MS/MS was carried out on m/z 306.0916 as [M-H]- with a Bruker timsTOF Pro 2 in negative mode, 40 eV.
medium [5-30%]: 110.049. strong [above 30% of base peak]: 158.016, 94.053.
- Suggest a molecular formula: C14H17N3O3S
- Elucidated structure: c1(C)n[nH]c(C)c1S(=O)(=O)N1CCc2cc(OC)ccc21
- Structure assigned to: 1-[(3,5-dimethyl-1H-pyrazol-4-yl)sulfonyl]-5-methoxy-2,3-dihydro-1H-indole
